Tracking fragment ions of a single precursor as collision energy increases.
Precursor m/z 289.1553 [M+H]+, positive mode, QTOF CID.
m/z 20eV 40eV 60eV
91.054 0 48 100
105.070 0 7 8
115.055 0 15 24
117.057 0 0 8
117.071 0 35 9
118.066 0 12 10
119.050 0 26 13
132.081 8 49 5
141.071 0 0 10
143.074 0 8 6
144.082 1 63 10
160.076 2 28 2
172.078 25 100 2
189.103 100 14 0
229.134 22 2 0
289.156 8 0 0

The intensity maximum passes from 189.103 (C11H13N2O+) at low energy to 91.054 (C7H7+) at high energy.
1. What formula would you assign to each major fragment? 229.134 C14H17N2O+, 189.103 C11H13N2O+, 172.078 C11H10NO+, 160.076 C10H10NO+, 144.082 C10H10N+, 132.081 C9H10N+, 118.066 C8H8N+, 91.054 C7H7+
2. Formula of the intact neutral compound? C16H20N2O3
3. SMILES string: Cc1ccc(-c2cc(CNC(C)(C)CC(=O)O)on2)cc1
